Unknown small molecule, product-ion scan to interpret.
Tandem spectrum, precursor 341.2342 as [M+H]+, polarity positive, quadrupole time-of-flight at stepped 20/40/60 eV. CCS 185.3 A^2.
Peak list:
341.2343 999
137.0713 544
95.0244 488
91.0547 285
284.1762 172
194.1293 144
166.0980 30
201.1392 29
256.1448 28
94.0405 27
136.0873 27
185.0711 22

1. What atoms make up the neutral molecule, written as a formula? C20H28N4O
2. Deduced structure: CC1CN(Cc2ccccc2)CCCN1C(=O)c1cn(C(C)C)cn1
